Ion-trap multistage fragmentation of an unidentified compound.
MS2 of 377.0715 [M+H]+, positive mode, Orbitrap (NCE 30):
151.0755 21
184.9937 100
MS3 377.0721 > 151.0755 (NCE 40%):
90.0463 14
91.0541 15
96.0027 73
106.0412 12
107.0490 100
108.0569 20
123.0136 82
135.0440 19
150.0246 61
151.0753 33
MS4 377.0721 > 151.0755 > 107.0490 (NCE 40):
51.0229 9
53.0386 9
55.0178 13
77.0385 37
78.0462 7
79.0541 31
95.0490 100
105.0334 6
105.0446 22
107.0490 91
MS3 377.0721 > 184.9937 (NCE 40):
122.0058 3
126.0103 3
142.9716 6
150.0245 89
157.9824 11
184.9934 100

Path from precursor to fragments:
C18H18ClN2O3S+ -(C9H7ClN2OS)-> C9H11O2+ -(C2H4O)-> C7H7O+
C18H18ClN2O3S+ -(C11H12O3)-> C7H6ClN2S+
Which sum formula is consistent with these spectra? C18H17ClN2O3S. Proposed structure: COc1ccc(CCC(=O)Nc2nc3ccc(Cl)cc3s2)cc1OC.
